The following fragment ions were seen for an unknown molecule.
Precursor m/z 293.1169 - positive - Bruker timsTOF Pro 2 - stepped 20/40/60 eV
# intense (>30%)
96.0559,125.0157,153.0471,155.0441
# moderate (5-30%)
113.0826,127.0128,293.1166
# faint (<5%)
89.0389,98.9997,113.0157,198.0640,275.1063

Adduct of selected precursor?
[M+H]+
Computed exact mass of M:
292.1091
Can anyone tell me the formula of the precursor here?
C14H18ClN4O+
Assign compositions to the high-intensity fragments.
153.0471 C9H10Cl+, 125.0157 C7H6Cl+, 96.0559 C4H6N3+
The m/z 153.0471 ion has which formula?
C9H10Cl+
Neutral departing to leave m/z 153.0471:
C5H8N4O
Indicative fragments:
125.0157 = chlorobenzyl
Which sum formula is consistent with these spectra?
C14H17ClN4O
Sum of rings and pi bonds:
8
Notes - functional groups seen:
amide; benzene ring; aryl chloride
Can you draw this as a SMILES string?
CC(NC(=O)C(C)(C)c1ccc(Cl)cc1)c1nc[nH]n1
